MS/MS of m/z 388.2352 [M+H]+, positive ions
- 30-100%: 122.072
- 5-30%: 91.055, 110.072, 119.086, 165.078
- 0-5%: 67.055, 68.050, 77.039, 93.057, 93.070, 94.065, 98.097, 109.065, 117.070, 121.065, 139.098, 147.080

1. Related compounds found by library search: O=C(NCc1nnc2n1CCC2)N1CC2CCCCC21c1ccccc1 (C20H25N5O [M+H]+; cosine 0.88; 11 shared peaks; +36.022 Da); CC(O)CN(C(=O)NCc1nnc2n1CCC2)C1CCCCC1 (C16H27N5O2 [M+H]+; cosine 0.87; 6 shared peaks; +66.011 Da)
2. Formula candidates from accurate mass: C11H31FN9O3P (+2.0 ppm), C20H29N5O3 (+2.3 ppm), C20H37NO2S2 (+3.5 ppm), C16H33F3N3O2P (+4.3 ppm), C20H29F4N3 (-4.7 ppm); 45 CHNOPSFCl formulas within 10 ppm
3. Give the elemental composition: C20H29N5O3
4. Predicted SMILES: Cc1cccc(OCC(O)CN(C(=O)NCc2nnc3n2CCC3)C(C)C)c1
5. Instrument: Bruker timsTOF Pro 2
6. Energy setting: 60 eV
7. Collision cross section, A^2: 194.8
